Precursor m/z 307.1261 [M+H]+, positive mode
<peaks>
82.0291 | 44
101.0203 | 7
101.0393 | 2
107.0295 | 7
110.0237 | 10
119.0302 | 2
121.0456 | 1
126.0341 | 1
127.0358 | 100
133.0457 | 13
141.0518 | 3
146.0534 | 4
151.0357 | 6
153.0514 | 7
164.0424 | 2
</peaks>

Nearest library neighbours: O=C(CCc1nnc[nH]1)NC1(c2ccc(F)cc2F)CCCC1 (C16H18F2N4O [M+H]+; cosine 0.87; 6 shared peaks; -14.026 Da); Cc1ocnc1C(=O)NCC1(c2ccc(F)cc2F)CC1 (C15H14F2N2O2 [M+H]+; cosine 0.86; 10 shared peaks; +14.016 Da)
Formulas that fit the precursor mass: C16H16F2N2O2 (+2.7 ppm), C13H20ClF5 (+4.8 ppm), C18H23ClS (-6.8 ppm); 40 CHNOPSFCl formulas within 10 ppm
Predicted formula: C16H16F2N2O2
Annotate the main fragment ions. 153.0514 C9H7F2+, 127.0358 C7H5F2+, 110.0237 C5H4NO2+, 107.0295 C7H4F+, 82.0291 C4H4NO+
Substructures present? amide, benzene ring, piperidine, aryl fluoride
Structural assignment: Cc1cc(C(=O)N2CCCC(c3cc(F)ccc3F)C2)on1
MS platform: Bruker timsTOF Pro 2
Energy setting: 60 eV
CCS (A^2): 166.7
